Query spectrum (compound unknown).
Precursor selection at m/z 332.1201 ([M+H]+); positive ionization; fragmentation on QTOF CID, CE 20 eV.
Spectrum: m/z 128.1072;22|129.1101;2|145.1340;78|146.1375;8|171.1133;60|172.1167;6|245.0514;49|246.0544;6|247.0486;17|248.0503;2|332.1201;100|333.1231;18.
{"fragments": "245.0514 C10H14ClN2OS+, 171.1133 C8H15N2O2+, 145.1340 C7H17N2O+, 128.1072 C7H14NO+", "formula": "C14H22ClN3O2S", "groups": "tertiary amine, urea, morpholine, thiophene, aryl chloride", "smiles": "N1(CC(C)NC(=O)NCCc2ccc(Cl)s2)CCOCC1"}
